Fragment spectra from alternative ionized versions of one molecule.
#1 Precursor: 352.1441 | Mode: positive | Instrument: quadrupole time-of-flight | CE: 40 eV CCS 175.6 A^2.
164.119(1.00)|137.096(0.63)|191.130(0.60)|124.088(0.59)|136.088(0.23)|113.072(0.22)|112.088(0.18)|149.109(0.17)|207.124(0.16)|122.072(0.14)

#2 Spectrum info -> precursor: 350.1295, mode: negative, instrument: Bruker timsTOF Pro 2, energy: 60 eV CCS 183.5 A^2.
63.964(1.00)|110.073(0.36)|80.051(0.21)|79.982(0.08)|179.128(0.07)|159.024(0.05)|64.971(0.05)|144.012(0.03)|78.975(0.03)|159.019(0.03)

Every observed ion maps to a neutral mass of 351.1368 from 352.1441 as [M+H]+; 351.1368 from 350.1295 as [M-H]-.
Neutral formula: C15H21N5O3S
Exercise: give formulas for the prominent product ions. from the [M-H]- precursor, 159.024 C5H7N2O2S-; 110.073 C5H8N3-; 80.051 C5H6N-; 79.982 H2NO2S-; 63.964 O2S-
Suggested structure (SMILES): Cc1cc(N2CCCC(NS(=O)(=O)CC3(C#N)CC3)C2=O)n(C)n1
Best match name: 1-(1-cyanocyclopropyl)-N-[1-(1,3-dimethyl-1H-pyrazol-5-yl)-2-oxopiperidin-3-yl]methanesulfonamide
